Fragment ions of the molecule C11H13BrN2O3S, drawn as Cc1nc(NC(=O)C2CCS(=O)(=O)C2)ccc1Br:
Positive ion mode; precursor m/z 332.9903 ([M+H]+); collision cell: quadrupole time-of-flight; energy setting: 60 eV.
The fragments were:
[90.0348,0.17] [C6H4N+]
[91.0423,0.26] [C6H5N+]
[108.0683,0.25] [C6H8N2+]
[129.0012,0.08] [C5H5O2S+]
[142.9494,1.00]
[169.9600,1.00] [C6H5BrN+]
[186.9866,0.79] [C6H8BrN2+]
[210.9858,0.08] [C8H8BrN2+]
Ion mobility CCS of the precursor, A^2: 164.1
